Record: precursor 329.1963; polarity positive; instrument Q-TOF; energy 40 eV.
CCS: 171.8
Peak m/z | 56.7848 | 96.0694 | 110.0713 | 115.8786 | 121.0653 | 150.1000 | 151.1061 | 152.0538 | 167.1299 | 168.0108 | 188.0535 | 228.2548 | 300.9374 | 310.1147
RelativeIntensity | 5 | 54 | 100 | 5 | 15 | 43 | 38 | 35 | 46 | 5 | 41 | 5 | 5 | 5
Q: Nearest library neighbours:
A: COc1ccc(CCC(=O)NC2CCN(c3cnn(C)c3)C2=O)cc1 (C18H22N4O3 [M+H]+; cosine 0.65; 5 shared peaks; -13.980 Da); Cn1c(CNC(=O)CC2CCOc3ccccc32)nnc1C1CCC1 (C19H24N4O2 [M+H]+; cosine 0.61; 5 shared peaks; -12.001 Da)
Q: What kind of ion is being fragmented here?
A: [M+H]+
Q: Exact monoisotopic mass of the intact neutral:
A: 328.1899
Q: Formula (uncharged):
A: C18H24N4O2
Q: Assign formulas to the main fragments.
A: 167.1299 C8H15N4+; 121.0653 C8H9O+; 110.0713 C5H8N3+; 96.0694 C5H8N2+
Q: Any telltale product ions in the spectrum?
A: 121.0653 = methoxybenzyl
Q: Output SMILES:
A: COc1ccc(CCC(=O)N2CCN(c3cnn(C)c3)CC2)cc1
